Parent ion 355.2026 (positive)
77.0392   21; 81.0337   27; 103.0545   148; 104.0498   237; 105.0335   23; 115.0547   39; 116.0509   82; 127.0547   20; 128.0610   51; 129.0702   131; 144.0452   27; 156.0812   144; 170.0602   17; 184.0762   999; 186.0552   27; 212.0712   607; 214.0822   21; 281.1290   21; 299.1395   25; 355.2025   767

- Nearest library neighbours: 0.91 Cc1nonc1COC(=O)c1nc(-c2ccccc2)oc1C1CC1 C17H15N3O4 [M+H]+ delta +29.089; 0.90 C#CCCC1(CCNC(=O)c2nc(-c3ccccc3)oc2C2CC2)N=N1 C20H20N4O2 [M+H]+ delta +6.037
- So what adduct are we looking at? [M+H]+
- Formula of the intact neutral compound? C21H26N2O3
- Fragment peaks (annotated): 212.0712 C13H10NO2+; 184.0762 C12H10NO+; 156.0812 C11H10N+; 116.0509 C8H6N+
- Class-specific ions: 77.0392 = phenyl
- Which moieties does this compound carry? amide, benzene ring, pyrrolidine
- Candidate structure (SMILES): CC(C)COC1CCN(C(=O)c2nc(-c3ccccc3)oc2C2CC2)C1
- Which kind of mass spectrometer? Bruker timsTOF Pro 2
- CE: stepped 20/40/60 eV
- Collision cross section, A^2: 192.9
